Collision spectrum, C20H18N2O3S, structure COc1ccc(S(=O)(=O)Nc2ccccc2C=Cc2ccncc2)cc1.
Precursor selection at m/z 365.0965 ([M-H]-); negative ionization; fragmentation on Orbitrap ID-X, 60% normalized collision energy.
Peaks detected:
+++ (>30%): [108.0213, 194.0605]
++ (5-30%): [63.9620, 92.0264, 155.9882, 171.0117, 193.0765, 208.0761, 258.0914, 259.0994, 285.1023, 286.1101]
